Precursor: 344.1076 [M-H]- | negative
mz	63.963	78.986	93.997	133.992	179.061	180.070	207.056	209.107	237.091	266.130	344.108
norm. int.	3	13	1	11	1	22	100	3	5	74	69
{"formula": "C17H19N3O3S", "fragments": "266.130 C16H16N3O-; 207.056 C13H7N2O-; 133.992 C3H4NO3S-; 78.986 CH3O2S-; 63.963 O2S-", "smiles": "CCn1c2ccccc2c2cc(NC(=O)CNS(C)(=O)=O)ccc21", "name": "N-(9-ethyl-9H-carbazol-3-yl)-2-methanesulfonamidoacetamide", "instrument": "Bruker timsTOF Pro 2", "collision_energy": "stepped 20/40/60 eV", "ccs": "191.3"}
